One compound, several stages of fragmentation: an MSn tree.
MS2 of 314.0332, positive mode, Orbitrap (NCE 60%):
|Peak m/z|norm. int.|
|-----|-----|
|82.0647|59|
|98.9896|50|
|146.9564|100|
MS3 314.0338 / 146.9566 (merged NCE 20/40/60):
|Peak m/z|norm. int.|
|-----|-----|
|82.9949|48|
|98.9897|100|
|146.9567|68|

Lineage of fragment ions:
C13H16NO2S3+, minus C9H13NS gives C4H3O2S2+
1. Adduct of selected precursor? [M+H]+
2. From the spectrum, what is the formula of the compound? C13H15NO2S3
3. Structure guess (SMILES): C1(c2cccs2)CCN(S(=O)(=O)c2cccs2)CC1
